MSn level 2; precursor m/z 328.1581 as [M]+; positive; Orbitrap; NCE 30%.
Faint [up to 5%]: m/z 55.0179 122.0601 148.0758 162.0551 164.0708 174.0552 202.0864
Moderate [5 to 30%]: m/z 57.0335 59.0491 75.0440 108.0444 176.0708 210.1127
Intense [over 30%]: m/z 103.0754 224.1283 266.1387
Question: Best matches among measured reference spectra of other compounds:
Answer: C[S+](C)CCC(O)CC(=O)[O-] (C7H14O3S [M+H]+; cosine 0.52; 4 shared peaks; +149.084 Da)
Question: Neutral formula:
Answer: C16H26NO4S+
Question: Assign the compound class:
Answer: Benzenoids > Phenol ethers
Question: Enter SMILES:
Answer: CCOCC(O)COc1ccc(NC(=O)CC[S+](C)C)cc1
Question: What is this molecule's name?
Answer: Suplatast
